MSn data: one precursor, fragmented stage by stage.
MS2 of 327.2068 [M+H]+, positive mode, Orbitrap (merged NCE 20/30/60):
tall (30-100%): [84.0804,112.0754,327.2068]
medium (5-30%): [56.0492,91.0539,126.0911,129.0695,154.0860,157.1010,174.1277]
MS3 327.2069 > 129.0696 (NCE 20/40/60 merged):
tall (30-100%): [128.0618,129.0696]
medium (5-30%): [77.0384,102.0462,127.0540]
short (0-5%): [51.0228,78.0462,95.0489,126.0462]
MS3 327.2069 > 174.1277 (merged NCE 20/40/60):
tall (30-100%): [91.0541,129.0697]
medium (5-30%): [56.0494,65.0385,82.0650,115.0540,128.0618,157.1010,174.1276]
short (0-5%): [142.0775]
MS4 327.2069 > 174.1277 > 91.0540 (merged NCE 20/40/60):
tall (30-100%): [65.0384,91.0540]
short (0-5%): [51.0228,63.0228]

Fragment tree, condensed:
C20H27N2O2+ -(C10H18N2O2)-> C10H9+
C20H27N2O2+ -(C8H11NO2)-> C12H16N+ -(C5H9N)-> C7H7+
1. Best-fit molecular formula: C20H26N2O2
2. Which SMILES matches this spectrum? CC(=O)N1CCC(C(=O)N2CC3(CC(c4ccccc4)C3)C2)CC1
